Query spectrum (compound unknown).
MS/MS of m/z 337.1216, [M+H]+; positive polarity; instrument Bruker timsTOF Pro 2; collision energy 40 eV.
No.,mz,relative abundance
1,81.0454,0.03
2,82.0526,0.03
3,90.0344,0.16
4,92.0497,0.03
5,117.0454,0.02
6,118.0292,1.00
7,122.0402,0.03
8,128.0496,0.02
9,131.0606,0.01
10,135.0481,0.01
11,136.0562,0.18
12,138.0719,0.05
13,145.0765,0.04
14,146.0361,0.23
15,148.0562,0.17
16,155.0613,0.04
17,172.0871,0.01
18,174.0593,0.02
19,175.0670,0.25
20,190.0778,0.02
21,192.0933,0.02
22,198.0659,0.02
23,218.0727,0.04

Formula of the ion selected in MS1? C17H14FN6O+
Molecular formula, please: C17H13FN6O
Ring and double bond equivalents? 14
Groups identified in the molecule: amide, benzene ring, pyrazole, aryl fluoride
Putative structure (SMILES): Cc1c(NC(=O)c2ccc3[nH]nnc3c2)cnn1-c1ccccc1F
Give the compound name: N-[1-(2-fluorophenyl)-5-methyl-1H-pyrazol-4-yl]-1H-1,2,3-benzotriazole-5-carboxamide
